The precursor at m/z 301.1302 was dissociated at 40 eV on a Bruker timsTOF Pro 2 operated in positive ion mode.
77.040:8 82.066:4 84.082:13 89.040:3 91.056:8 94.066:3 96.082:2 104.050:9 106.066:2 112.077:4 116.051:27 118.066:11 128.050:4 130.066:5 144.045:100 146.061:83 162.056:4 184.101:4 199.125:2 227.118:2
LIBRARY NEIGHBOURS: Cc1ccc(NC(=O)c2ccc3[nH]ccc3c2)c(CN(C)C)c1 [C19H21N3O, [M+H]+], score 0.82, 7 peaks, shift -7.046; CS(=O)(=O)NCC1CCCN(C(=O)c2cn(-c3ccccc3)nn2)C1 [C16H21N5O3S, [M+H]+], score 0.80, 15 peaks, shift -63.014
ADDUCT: [M+H]+
FORMULA: C15H16N4O3
FRAGMENTS: 112.077 C6H10NO+, 84.082 C5H10N+, 82.066 C5H8N+, 77.040 C6H5+
SMILES: C1CN(C(=O)c2cn(-c3ccccc3)nn2)CC1(C)C(=O)O
NAME: 3-methyl-1-(1-phenyl-1H-1,2,3-triazole-4-carbonyl)pyrrolidine-3-carboxylic acid
